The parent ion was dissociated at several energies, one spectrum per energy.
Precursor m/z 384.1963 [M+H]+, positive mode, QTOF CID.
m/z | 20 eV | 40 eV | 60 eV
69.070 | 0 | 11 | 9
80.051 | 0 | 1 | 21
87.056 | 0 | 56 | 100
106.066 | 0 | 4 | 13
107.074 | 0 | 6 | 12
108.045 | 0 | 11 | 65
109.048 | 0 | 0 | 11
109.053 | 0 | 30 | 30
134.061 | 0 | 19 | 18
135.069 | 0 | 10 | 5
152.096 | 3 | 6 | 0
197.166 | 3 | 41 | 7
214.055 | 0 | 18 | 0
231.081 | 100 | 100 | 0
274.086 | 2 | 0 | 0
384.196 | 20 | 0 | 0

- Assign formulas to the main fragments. 214.055 C9H12NO3S+, 197.166 C11H21N2O+, 134.061 C8H8NO+, 109.053 C6H7NO+, 108.045 C6H6NO+, 107.074 C7H9N+, 106.066 C7H8N+, 87.056 C3H7N2O+
- Composition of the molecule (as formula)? C18H29N3O4S
- Name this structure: 3-[2-(4-methanesulfonamidophenoxy)ethyl]-1-(4-methylcycloheptyl)urea
- Molecular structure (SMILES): CC1CCCC(NC(=O)NCCOc2ccc(NS(C)(=O)=O)cc2)CC1
